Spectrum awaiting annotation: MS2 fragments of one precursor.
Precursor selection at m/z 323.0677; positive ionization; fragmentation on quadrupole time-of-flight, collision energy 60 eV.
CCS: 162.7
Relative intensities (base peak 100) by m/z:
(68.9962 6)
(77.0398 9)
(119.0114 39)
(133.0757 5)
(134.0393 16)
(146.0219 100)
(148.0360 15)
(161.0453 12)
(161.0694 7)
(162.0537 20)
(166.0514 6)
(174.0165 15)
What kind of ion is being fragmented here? [M+H]+. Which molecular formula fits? C12H13F3N2O3S. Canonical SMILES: CN(C(=O)c1ccncc1C(F)(F)F)C1CCS(=O)(=O)C1.
